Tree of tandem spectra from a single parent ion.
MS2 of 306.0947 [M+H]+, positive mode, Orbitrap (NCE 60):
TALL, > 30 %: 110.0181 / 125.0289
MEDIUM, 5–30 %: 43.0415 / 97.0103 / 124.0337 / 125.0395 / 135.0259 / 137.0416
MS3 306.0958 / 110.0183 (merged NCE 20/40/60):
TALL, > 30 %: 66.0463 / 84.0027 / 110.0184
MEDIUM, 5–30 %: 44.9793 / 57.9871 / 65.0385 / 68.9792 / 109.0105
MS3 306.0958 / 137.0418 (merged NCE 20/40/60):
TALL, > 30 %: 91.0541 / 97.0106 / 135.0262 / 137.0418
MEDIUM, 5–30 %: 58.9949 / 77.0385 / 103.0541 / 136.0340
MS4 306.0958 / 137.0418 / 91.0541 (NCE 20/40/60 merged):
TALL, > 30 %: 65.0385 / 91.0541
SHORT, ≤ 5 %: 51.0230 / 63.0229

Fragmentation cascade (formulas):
C16H17FNO2S+, minus C10H11FNO2 gives C6H6S+
C16H17FNO2S+, minus C8H8FNO2 gives C8H9S+, minus CH2S gives C7H7+
{"formula": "C16H16FNO2S", "smiles": "O=C(COc1ccc(F)cc1)N1CCC(c2ccsc2)C1"}
